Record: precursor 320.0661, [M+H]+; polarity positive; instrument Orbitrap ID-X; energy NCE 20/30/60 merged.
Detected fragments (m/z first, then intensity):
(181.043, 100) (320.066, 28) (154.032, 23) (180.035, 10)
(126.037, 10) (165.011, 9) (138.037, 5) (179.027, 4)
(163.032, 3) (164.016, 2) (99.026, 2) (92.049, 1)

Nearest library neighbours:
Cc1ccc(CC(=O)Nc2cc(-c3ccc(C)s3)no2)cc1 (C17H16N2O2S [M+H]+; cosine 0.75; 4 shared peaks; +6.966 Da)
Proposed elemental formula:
C15H11F2N3OS
Main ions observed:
181.043 C8H9N2OS+; 180.035 C8H8N2OS+; 165.011 C7H5N2OS+
Equivalents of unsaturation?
11
Tentative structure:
c1(C)c(C)sc2ncn(N=Cc3c(F)cccc3F)c(=O)c12
